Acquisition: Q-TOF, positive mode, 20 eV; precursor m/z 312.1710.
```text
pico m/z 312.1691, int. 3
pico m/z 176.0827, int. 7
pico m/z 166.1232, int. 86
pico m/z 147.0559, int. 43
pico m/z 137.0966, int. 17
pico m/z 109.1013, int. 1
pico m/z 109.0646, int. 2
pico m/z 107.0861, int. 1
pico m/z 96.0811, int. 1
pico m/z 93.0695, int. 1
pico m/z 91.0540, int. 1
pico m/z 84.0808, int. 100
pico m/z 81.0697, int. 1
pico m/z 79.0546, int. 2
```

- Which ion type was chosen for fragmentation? [M+H]+
- If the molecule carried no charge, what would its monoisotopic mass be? 311.1634
- Which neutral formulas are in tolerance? C18H21N3O2 (+1.1 ppm), C15H22FN3O3 (-2.6 ppm), C10H26ClN7S (-7.0 ppm); 26 CHNOPSFCl formulas within 10 ppm
- Formula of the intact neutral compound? C18H21N3O2
- Structure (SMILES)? c1ccc(-c2nnc(CNC3C4CCOC4C34CCC4)o2)cc1
